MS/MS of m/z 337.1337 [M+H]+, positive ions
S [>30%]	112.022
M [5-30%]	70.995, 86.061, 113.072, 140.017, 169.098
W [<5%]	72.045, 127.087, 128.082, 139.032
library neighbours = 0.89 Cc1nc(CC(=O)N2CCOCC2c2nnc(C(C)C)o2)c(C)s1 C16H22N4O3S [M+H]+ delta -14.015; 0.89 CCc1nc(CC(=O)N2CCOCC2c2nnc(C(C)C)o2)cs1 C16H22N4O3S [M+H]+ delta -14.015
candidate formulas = C15H20N4O3S (+2.4 ppm), C16H21N2O4P (+7.5 ppm), C14H25Cl2F3O (+8.8 ppm); 65 CHNOPSFCl formulas within 10 ppm
formula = C15H20N4O3S
smiles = Cc1nc(CC(=O)N2CCOC(c3nnc(C(C)C)o3)C2)cs1
instrument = Bruker timsTOF Pro 2
collision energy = 60 eV
ccs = 174.4
